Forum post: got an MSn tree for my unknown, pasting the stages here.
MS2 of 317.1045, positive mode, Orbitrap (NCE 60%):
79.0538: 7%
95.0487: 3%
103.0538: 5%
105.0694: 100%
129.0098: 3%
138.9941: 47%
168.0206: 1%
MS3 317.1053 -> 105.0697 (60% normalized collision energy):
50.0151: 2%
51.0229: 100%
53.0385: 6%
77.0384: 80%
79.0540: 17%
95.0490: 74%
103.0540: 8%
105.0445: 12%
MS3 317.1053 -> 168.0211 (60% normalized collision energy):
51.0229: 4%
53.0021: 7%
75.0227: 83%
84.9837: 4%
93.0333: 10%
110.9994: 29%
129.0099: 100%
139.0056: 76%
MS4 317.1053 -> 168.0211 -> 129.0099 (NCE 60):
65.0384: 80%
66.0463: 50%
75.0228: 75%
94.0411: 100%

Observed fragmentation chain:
C17H18ClN2O2+ -(C9H9ClN2O2)-> C8H9+
C17H18ClN2O2+ -(C9H11NO)-> C8H7ClNO+ -(C2HN)-> C6H6ClO+
1. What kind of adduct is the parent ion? [M+H]+
2. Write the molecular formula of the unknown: C17H17ClN2O2
3. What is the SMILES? CC(NC(=O)CNC(=O)c1cccc(Cl)c1)c1ccccc1
